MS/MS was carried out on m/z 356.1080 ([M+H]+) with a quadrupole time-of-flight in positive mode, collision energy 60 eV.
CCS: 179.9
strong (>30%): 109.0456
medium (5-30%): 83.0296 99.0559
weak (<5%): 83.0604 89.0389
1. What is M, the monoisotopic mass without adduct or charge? 355.1002
2. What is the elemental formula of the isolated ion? C15H19FN3O4S+
3. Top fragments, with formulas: 109.0456 C7H6F+, 99.0559 C4H7N2O+, 83.0604 C4H7N2+
4. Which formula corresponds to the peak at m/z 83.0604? C4H7N2+
5. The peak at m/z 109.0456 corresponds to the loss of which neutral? C8H13N3O4S
6. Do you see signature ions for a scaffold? 109.0456 = fluorobenzyl
7. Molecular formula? C15H18FN3O4S
8. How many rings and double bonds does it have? 8
9. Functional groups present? alcohol; sulfonamide; benzene ring; pyrrolidine; pyrazole; aryl fluoride
10. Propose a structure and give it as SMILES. Cc1cc(F)cc(S(=O)(=O)N2CC(O)C(Oc3cnn(C)c3)C2)c1
